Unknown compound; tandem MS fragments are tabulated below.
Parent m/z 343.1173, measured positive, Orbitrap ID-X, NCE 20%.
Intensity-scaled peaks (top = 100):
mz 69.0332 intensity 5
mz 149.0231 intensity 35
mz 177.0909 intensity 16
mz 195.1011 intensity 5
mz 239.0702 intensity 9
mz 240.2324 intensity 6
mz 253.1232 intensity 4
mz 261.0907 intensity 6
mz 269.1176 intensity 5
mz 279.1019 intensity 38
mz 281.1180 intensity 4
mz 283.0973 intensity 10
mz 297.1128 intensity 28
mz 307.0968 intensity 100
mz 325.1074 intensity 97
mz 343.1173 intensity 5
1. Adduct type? [M+H-H2O]+
2. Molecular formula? C19H20O7
3. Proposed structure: CC1CC(=O)C2C(O)(C1)CC(O)C13OC21C(=O)c1cccc(O)c1C3O
